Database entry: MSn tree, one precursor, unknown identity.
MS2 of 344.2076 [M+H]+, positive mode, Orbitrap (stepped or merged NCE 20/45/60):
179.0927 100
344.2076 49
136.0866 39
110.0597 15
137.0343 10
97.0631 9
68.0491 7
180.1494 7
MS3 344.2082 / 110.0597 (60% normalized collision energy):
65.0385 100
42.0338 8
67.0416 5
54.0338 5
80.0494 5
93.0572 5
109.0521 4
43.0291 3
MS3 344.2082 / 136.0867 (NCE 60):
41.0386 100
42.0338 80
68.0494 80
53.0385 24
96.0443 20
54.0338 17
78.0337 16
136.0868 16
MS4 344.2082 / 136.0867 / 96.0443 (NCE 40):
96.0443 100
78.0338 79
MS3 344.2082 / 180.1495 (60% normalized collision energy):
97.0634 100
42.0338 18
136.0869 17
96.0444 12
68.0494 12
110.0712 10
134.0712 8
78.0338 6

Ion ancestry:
C18H26N5O2+, minus C12H18N4O gives C6H8NO+
C18H26N5O2+, minus C11H16N2O2 gives C7H10N3+
What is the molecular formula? C18H25N5O2. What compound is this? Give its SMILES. Cc1nc2n(n1)CC(NC(=O)Nc1cccc(OCC(C)C)c1)CC2.
